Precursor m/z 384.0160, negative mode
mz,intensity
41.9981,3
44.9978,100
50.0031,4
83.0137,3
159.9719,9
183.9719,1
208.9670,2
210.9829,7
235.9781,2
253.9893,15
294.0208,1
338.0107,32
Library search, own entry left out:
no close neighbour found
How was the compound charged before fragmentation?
[M+HCOO]-
Which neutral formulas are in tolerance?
C9H7F6NO6 (+0.1 ppm), C14H11Cl2N3O3 (+0.1 ppm), C9H8ClF2N5O5 (-1.2 ppm), C11H12Cl2FN3O4 (-3.2 ppm), C18H7F2NO2S (+3.7 ppm); 56 CHNOPSFCl formulas within 5 ppm
From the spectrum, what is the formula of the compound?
C14H11Cl2N3O3
Assigned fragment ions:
338.0107 C14H10Cl2N3O3-; 253.9893 C10H6Cl2N3O-; 44.9978 CHO2-
Unsaturation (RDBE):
10
Can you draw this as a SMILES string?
O=C1CC(NC(=O)c2cn(-c3ccc(Cl)c(Cl)c3)cn2)CO1
Which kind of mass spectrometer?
Orbitrap ID-X
Energy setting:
NCE 15/20/60 merged
